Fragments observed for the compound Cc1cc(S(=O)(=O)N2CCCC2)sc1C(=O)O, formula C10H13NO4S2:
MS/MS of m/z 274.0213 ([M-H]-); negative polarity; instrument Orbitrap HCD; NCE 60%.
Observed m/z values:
mz: 63.9620; 64.9698; 70.9956; 80.9800; 97.0113; 111.9984; 134.0276
relative abundance: 46; 18; 100; 11; 8; 2; 10
ion: O2S-; HO2S-; -; C4HS-; C5H5S-; C5H4OS-; C4H8NO2S-
